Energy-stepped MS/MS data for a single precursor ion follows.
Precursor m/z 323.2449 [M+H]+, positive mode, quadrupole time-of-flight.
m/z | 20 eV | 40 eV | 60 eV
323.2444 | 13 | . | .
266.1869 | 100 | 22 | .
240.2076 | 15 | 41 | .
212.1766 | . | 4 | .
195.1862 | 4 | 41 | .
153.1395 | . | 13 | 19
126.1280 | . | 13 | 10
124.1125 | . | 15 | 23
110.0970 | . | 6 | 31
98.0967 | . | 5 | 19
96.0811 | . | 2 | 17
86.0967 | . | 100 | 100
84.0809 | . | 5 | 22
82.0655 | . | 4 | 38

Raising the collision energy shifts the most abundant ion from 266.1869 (C14H24N3O2+) to 86.0967 (C5H12N+).
FRAGMENTS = 266.1869 C14H24N3O2+, 240.2076 C13H26N3O+, 195.1862 C12H23N2+, 153.1395 C9H17N2+, 126.1280 C8H16N+, 124.1125 C8H14N+, 110.0970 C7H12N+, 98.0967 C6H12N+
FORMULA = C17H30N4O2
SMILES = CC(C(=O)NC(=O)NC1CC1)N1CCC2CCC(C1)N2C(C)C
NAME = 3-cyclopropyl-1-{2-[9-(propan-2-yl)-3,9-diazabicyclo[4.2.1]nonan-3-yl]propanoyl}urea
